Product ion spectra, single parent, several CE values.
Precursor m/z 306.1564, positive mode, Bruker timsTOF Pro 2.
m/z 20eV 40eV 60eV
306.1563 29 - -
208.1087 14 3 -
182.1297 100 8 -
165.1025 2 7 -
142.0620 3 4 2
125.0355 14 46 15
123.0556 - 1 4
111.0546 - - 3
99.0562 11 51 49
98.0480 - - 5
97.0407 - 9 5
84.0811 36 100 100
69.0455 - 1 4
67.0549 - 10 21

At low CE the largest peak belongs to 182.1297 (C9H16N3O+); by high CE, 84.0811 (C5H10N+) is largest.
Adduct	[M+H]+
Fragments	208.1087 C10H14N3O2+; 182.1297 C9H16N3O+; 125.0355 C5H5N2O2+; 99.0562 C4H7N2O+; 84.0811 C5H10N+; 67.0549 C5H7+
Formula	C14H19N5O3
Smiles	Cn1cc(OC2CCCC2NC(=O)c2c[nH]c(=O)n2C)cn1
